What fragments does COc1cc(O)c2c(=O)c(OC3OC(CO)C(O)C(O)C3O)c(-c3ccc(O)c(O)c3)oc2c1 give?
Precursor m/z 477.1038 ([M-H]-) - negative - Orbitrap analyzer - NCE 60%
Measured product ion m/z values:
121.029 47
165.019 118
243.029 43
255.028 32
271.023 613
299.018 999
300.025 61
314.041 90
